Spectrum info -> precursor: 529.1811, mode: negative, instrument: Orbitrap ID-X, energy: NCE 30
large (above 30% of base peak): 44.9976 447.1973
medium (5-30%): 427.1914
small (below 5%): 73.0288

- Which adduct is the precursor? [M+HCOO]-
- Exact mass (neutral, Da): 484.1828
- Candidate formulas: C25H31ClF2O5 (+0.2 ppm), C20H28F4N2O7 (-0.8 ppm), C20H29ClN6O6 (-1.7 ppm); 159 CHNOPSFCl formulas within 5 ppm
- Empirical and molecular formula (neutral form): C25H31ClF2O5
- Proposed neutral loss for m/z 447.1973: CH3ClO2
- Class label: Steroids and steroid derivatives / Pregnane steroids
- Structure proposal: CCC(=O)OC1(C(=O)CCl)C(C)CC2C3CC(F)C4=CC(=O)C=CC4(C)C3(F)C(O)CC21C
- Name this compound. Halobetasol propionate
